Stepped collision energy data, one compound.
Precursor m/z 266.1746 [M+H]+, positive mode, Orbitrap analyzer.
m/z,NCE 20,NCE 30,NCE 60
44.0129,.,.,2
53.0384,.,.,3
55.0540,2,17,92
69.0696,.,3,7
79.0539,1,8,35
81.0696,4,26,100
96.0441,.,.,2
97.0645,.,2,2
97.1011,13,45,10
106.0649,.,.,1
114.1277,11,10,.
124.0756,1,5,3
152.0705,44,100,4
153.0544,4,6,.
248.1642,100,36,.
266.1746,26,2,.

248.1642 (C15H22NO2+) rules the low-energy spectrum, and 81.0696 (C6H9+) rules the high-energy one.
formula: C15H23NO3
smiles: CC1CCC(NC(=O)C2CC=CCC2C(=O)O)CC1
